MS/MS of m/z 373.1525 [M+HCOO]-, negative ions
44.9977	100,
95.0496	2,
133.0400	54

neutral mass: 328.1535
candidate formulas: C14H29FO3S2 (+0.3 ppm), C14H21FN4O4 (-1.2 ppm), C17H20N4O3 (+2.3 ppm), C16H25ClN2O3 (-3.3 ppm); 21 CHNOPSFCl formulas within 5 ppm
formula: C17H20N4O3
smiles: Cc1noc(C)c1CCC(=O)NCCn1cc(-c2ccco2)cn1
instrument: Orbitrap ID-X
collision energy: NCE 60%
